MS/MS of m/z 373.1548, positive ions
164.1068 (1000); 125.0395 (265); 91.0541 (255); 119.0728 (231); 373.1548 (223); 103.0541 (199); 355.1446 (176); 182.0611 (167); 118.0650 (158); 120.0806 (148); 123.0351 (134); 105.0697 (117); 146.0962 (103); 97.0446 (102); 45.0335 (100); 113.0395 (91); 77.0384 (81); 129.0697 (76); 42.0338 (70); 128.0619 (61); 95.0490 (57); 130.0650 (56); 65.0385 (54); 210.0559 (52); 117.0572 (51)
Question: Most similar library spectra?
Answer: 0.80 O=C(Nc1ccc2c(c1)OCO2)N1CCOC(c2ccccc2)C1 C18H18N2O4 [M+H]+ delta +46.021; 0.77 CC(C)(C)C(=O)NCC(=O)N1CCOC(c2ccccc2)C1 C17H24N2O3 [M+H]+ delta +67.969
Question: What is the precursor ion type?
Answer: [M+H]+
Question: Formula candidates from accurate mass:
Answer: C13H29N2O6PS (-2.3 ppm), C13H26F2N4O2S2 (+2.7 ppm), C20H21FN2O4 (-2.7 ppm); 49 CHNOPSFCl formulas within 5 ppm
Question: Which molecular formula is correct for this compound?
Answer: C20H21FN2O4
Question: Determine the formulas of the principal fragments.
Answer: 164.1068 C10H14NO+, 125.0395 C7H6FO+, 119.0728 C8H9N+, 103.0541 C8H7+, 91.0541 C7H7+
Question: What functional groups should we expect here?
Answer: amide; benzene ring; morpholine; aryl fluoride
Question: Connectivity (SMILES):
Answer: O=C(COc1ccc(F)cc1)NCC(=O)N1CCOC(c2ccccc2)C1
Question: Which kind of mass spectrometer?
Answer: Orbitrap ID-X, MSn scans merged into one pseudo-MS2
Question: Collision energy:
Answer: stepped or merged NCE 20/30/40/60
